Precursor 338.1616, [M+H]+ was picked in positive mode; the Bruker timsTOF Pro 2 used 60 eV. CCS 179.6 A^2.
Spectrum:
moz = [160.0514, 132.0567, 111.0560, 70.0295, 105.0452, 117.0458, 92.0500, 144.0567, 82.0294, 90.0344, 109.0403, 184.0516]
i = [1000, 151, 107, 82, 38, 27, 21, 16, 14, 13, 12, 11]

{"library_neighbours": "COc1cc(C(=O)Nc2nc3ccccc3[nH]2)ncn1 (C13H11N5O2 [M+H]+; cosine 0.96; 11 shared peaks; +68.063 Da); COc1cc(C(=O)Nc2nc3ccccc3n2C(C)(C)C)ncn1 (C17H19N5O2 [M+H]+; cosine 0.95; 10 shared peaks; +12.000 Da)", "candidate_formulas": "C18H19N5O2 (+1.3 ppm), C14H24FNO7 (+1.9 ppm), C13H20ClN9 (+3.9 ppm); 38 CHNOPSFCl formulas within 10 ppm", "formula": "C18H19N5O2", "precursor_ion": "C18H20N5O2+", "smiles": "COc1cc(C(=O)Nc2nc3ccccc3n2C2CCCC2)ncn1"}
